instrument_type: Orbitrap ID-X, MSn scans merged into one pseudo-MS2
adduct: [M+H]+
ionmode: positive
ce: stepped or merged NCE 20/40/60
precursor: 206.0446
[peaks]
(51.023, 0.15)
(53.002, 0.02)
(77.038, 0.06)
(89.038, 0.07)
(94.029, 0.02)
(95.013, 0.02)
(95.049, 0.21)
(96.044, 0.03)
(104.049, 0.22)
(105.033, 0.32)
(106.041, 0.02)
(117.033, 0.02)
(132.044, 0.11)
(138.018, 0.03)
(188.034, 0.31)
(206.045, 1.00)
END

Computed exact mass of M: 205.0375. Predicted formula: C10H7NO4. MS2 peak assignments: 188.034 C10H6NO3+, 132.044 C8H6NO+, 51.023 C4H3+. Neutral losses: H2O (water) to 188.034. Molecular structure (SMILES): O=C(O)c1ccc(-c2ccco2)[nH]c1=O.
